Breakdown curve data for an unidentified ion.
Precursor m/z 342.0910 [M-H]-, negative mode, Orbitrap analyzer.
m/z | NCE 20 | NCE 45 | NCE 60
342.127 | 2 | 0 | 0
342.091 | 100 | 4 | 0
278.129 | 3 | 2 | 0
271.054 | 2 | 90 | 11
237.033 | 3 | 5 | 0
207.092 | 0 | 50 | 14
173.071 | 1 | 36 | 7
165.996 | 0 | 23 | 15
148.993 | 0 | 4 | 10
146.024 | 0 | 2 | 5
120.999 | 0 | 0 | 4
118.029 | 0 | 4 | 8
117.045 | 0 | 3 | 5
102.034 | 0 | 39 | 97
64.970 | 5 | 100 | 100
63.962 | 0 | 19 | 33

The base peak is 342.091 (C17H16N3O3S-) when the collision energy is low and 64.970 (HO2S-) when it is high.
Q: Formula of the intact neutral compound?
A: C17H17N3O3S
Q: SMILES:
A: CCc1nnc(-c2cccc(S(=O)(=O)NCc3ccccc3)c2)o1
